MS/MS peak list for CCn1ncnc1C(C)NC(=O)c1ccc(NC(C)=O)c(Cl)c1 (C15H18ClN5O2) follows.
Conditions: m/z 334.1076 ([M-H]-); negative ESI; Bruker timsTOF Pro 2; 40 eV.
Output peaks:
167.015: 100, 132.046: 64 (C8H6NO-), 126.012: 52 (C6H5ClN-), 201.067: 38 (C11H9N2O2-), 94.041: 30 (C4H4N3-), 175.052: 19, 292.097: 18 (C13H15ClN5O-), 168.008: 12, 270.101: 11, 90.035: 10 (C6H4N-), 237.046: 9 (C11H10ClN2O2-), 69.046: 7, 175.048: 6, 334.109: 6 (C15H17ClN5O2-), 196.038: 5, 152.026: 4
Collision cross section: 185.6
